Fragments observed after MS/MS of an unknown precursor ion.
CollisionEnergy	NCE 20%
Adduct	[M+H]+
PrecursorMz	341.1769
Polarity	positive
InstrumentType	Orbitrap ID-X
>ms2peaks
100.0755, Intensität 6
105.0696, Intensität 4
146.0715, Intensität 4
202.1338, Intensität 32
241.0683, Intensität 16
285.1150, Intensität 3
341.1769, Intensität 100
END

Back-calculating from [M+H]+, 341.1769 - 1.0073 yields a neutral mass of 340.1696 Da.
My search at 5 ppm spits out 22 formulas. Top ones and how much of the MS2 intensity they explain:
C9H19F3N10O +0.2 ppm, 69%
C19H21FN4O -0.9 ppm, 75%
C16H22F2N4O2 -4.3 ppm, 71%
C14H24N6O2S +4.3 ppm, 71%
Record: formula C19H21FN4O; mass accuracy -0.9 ppm; RDBE 11; chosen by fragment support.
Sub-formulas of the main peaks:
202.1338 C12H16N3+, loss of C7H6FNO
146.0715 C8H8N3+, loss of C11H14FNO
Substructure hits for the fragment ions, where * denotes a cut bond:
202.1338 *CCc1nc2cccnc2n1CC(C)C
The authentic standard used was 2-FLUORO-N-{2-[3-(2-METHYLPROPYL)-3H-IMIDAZO[4,5-B]PYRIDIN-2-YL]ETHYL}BENZAMIDE, C19H21FN4O, SMILES CC(C)Cn1c(CCNC(=O)c2ccccc2F)nc2cccnc21.
